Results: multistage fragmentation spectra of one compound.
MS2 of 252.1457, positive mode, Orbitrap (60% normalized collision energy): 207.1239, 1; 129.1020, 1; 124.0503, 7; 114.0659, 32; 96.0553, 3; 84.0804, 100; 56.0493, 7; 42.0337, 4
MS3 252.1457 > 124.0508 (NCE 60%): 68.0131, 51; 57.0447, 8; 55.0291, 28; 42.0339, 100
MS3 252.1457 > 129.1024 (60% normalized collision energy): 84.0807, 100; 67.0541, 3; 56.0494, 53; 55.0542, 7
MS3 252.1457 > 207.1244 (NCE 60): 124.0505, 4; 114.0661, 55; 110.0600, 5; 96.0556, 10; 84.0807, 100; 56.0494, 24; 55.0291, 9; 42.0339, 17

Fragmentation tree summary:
C11H18N5O2+ -(C6H12N2O)-> C5H6N3O+
C11H18N5O2+ -(C5H5N3O)-> C6H13N2O+
C11H18N5O2+ -(CH3NO)-> C10H15N4O+
ADDUCT: [M+H]+
FORMULA: C11H17N5O2
SMILES: Cc1nc(CC(=O)N2CCCCC2C(N)=O)n[nH]1
